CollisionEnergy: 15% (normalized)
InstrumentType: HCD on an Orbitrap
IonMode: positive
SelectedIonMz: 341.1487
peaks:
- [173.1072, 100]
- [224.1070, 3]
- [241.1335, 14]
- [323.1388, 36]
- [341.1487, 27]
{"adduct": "[M+H]+", "neutral_mass": "340.1423", "formula": "C19H20N2O4", "fragments": "323.1388 C19H19N2O3+; 241.1335 C15H17N2O+; 173.1072 C11H13N2+", "groups": "carboxylic acid, amide, benzene ring, furan", "smiles": "CCc1ccc(C2CC(c3ccco3)=NN2C(=O)CCC(=O)O)cc1"}
